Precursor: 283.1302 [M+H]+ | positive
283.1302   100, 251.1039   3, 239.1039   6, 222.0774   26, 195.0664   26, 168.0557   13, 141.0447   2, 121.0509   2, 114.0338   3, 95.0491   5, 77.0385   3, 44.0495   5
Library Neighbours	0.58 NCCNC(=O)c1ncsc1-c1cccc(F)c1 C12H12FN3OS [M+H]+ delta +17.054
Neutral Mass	282.1229
Formula	C14H14N6O
Fragments	251.1039 C13H11N6+, 239.1039 C12H11N6+, 222.0774 C12H8N5+, 77.0385 C6H5+, 44.0495 C2H6N+
Groups	alcohol; aniline nitrogen; benzene ring; pyrimidine
Smiles	c1ccc(Nc2nc(NCCO)c3nccnc3n2)cc1
Instrument	Orbitrap ID-X, MSn scans merged into one pseudo-MS2
Collision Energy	NCE 20/40/60 merged
